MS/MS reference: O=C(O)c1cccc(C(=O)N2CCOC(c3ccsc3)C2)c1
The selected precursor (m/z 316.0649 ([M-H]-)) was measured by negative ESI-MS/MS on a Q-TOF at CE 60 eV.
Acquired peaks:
77.0402:100.0; 82.9964:10.1; 93.0348:4.5; 96.0043:22.7; 97.0119:16.2; 106.9956:4.3; 110.9910:2.7; 121.0292:19.4; 122.0061:11.5; 122.9909:3.4; 123.0132:5.9; 123.9972:5.9; 125.0055:30.4; 142.0656:2.2; 144.0453:2.6; 150.0017:3.1
